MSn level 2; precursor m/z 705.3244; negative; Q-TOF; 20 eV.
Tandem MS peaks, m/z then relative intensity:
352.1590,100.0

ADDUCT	[2M-H]-
FORMULA	C18H27NO4S
